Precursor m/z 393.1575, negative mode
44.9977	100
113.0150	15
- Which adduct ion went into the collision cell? [M+HCOO]-
- Write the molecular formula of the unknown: C17H21FN4O3
- Which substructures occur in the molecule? amide; pyrimidine; aryl fluoride
- Structural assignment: Cc1noc(C)c1CC(=O)NC1CCC(Oc2ncc(F)cn2)CC1
- Instrument: Orbitrap ID-X
- Collision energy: NCE 60%
